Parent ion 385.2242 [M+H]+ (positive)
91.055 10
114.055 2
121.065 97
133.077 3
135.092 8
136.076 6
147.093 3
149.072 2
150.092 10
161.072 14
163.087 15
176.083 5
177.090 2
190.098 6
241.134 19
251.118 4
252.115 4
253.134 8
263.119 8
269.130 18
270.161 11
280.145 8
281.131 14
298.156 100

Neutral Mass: 384.2161
Formula: C21H28N4O3
Fragments: 298.156 C17H20N3O2+, 269.130 C16H17N2O2+, 241.134 C15H17N2O+, 163.087 C9H11N2O+, 121.065 C8H9O+
Groups: amide; methoxy; secondary amine; benzene ring; morpholine; pyrazole
Smiles: COc1cccc(CNCC2CCn3ncc(C(=O)N4CCOCC4)c3C2)c1
Instrument: Bruker timsTOF Pro 2
Collision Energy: 40 eV
Ccs: 192.8
